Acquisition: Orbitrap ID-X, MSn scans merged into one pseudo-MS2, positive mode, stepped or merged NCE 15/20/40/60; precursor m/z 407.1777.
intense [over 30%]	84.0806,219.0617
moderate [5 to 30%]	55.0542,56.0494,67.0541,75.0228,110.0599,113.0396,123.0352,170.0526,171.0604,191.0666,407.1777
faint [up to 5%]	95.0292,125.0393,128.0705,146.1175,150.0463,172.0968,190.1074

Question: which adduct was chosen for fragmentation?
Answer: [M+H]+
Question: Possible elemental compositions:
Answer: C21H24F2N2O4 (0.0 ppm), C17H33Cl2FO5 (+3.7 ppm), C14H21F3N8O3 (+3.8 ppm); 71 CHNOPSFCl formulas within 5 ppm
Question: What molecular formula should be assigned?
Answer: C21H24F2N2O4
Question: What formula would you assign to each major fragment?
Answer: 219.0617 C13H9F2O+, 191.0666 C12H9F2+, 170.0526 C12H7F+, 84.0806 C5H10N+, 75.0228 C6H3+
Question: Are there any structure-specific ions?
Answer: 84.0806 = tetrahydropyridinium (piperidine type)
Question: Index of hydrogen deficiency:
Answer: 10
Question: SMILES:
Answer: O=C(NCc1ccc(Oc2ccccc2F)c(F)c1)N1CCC(OCCO)CC1
